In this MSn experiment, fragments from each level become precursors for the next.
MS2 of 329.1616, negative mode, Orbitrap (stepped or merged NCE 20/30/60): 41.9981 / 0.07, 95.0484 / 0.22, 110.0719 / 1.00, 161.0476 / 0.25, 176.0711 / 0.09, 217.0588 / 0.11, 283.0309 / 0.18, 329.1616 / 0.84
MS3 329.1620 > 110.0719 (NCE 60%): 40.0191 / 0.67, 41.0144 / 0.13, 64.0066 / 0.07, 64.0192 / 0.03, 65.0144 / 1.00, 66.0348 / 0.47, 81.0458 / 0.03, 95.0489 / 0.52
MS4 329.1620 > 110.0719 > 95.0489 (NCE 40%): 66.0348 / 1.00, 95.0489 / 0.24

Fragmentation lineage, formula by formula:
C17H21N4O3- -(C12H13NO3)-> C5H8N3- -(CH3)-> C4H5N3-
1. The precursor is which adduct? [M-H]-
2. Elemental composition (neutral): C17H22N4O3
3. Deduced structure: c1(C)cc(NC(=O)N2CCc3cc(OC)c(OC)cc3C2)n(C)n1
